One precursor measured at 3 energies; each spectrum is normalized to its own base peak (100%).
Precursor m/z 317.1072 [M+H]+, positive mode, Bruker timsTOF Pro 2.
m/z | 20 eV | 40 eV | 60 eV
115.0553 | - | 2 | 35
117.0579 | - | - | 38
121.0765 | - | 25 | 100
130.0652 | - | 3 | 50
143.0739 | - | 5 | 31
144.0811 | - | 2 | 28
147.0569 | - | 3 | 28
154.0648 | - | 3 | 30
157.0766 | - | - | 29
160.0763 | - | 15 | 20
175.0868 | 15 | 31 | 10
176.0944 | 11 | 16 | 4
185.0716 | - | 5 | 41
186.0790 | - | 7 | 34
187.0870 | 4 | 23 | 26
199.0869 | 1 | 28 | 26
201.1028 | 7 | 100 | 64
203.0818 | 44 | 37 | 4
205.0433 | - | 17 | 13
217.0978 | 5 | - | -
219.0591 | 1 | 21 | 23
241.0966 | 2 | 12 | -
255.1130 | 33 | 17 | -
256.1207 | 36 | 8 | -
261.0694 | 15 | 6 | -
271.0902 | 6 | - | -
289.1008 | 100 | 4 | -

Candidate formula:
C15H16N4O2S
Propose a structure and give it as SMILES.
CCc1nnsc1C(=O)Nc1ccc(N2CCCC2=O)cc1
